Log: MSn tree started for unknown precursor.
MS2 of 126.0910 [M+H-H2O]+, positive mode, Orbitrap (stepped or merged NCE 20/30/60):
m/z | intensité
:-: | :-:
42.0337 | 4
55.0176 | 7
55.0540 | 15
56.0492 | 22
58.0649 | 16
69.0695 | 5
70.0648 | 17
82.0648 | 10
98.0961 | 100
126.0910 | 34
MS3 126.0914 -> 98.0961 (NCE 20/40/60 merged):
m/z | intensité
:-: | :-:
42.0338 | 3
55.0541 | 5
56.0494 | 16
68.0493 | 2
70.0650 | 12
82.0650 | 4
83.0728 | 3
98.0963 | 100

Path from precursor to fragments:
C7H12NO+ -(CO)-> C6H12N+
1. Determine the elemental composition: C7H13NO2
2. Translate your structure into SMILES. CC1NCCCC1C(=O)O
